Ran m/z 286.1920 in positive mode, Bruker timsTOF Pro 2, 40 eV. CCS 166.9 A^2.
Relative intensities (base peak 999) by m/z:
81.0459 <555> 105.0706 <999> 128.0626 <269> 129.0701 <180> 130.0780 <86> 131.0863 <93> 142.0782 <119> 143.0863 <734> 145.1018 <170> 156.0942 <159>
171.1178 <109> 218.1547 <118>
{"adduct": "[M+H]+", "formula": "C17H23N3O", "smiles": "C(NCc1ncc[nH]1)C1(c2ccccc2C)CCOCC1", "name": "[(1H-imidazol-2-yl)methyl]({[4-(2-methylphenyl)oxan-4-yl]methyl})amine"}
